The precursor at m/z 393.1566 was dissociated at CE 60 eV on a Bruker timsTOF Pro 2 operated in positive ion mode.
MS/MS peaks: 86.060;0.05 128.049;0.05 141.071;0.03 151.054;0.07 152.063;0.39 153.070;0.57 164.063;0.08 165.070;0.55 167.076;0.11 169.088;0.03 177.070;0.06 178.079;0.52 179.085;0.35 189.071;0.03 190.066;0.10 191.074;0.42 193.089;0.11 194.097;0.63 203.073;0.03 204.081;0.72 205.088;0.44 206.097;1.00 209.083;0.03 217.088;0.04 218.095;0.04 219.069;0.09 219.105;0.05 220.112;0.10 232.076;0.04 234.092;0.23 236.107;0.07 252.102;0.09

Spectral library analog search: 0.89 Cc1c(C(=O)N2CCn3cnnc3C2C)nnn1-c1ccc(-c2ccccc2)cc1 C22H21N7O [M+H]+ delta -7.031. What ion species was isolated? [M+H]+. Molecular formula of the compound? C21H20N4O4. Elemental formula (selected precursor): C21H21N4O4+. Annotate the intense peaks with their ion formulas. 209.083 C12H9N4+; 153.070 C12H9+; 152.063 C12H8+; 151.054 C12H7+; 86.060 C4H8NO+. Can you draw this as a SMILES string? Cc1c(C(=O)N2CCOCC2C(=O)O)nnn1-c1ccc(-c2ccccc2)cc1.
